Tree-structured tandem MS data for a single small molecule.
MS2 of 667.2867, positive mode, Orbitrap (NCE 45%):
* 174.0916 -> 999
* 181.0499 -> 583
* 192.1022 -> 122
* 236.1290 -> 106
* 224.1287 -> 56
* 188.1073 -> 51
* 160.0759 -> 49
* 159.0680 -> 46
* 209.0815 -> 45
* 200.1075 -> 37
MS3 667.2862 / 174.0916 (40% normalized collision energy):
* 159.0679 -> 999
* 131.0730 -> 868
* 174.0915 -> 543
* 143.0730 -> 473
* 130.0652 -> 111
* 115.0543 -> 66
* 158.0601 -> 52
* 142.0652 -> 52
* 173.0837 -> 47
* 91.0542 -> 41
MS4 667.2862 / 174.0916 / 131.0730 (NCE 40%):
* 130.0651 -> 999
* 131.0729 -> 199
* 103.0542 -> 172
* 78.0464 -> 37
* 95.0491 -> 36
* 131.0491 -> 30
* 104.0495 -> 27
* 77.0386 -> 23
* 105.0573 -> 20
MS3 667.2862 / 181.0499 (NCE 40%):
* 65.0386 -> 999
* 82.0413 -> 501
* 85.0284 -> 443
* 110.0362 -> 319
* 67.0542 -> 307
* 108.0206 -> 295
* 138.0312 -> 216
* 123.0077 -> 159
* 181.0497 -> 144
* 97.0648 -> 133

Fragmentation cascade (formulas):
C35H43N2O11+, minus C24H31NO10 gives C11H12NO+, minus C2H3O gives C9H9N+
C35H43N2O11+, minus C26H34N2O7 gives C9H9O4+
Q: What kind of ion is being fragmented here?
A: [M+H]+
Q: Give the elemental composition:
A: C35H42N2O11
Q: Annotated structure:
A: O(C(=O)c1cc(OC)c(OC(=O)OCC)c(OC)c1)C1CC2CN3CCc4c([nH]c5cc(OC)ccc45)C3CC2C(C(=O)OC)C1OC
Q: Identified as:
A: syrosingopine
